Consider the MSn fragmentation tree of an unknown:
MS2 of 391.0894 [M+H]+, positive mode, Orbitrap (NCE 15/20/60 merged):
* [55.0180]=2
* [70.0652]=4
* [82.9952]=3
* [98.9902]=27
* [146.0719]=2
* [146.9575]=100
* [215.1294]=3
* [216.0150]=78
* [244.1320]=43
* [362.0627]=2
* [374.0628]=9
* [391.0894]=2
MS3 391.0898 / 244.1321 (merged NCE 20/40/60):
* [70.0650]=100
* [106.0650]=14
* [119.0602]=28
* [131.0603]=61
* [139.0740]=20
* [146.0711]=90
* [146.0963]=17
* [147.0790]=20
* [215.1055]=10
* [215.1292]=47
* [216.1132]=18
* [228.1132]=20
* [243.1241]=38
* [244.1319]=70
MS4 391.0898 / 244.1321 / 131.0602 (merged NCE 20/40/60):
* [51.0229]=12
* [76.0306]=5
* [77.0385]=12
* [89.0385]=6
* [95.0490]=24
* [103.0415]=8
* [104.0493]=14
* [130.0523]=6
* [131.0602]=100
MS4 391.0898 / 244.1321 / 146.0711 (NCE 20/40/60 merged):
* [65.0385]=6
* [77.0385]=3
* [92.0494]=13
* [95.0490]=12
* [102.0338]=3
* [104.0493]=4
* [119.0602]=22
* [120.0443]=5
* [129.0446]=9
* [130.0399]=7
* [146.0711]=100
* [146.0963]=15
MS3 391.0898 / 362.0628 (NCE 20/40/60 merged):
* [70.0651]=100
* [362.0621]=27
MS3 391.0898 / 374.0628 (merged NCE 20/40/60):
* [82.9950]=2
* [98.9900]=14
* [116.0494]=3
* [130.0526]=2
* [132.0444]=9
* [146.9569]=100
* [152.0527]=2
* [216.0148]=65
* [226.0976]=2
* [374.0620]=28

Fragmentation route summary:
C17H19N4O3S2+, minus CH3N gives C16H16N3O3S2+
C17H19N4O3S2+, minus H3N gives C17H16N3O3S2+
{"formula": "C17H18N4O3S2", "smiles": "NCc1ccc(-c2noc(C3CCCN3S(=O)(=O)c3cccs3)n2)cc1"}
